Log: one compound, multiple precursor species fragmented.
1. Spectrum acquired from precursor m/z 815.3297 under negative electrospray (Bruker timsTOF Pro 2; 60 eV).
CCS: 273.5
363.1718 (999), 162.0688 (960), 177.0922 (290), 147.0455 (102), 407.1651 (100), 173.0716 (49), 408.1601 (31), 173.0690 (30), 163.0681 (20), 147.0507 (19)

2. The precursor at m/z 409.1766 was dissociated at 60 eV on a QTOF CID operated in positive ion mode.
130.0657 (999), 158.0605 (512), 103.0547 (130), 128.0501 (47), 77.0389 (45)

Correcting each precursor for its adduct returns 408.1685 from 815.3297 as [2M-H]-, 408.1693 from 409.1766 as [M+H]+.
1. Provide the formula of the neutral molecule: C23H24N2O5
2. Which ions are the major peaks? from the [2M-H]- precursor, 363.1718 C22H23N2O3-; 177.0922 C11H13O2-; 173.0716 C10H9N2O-; 147.0455 C9H7O2-
3. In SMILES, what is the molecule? COc1cc2c(cc1OC)C(CC(=O)O)N(C(=O)c1cccc3c1ccn3C)CC2
4. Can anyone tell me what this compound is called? 2-[6,7-dimethoxy-2-(1-methyl-1H-indole-4-carbonyl)-1,2,3,4-tetrahydroisoquinolin-1-yl]acetic acid
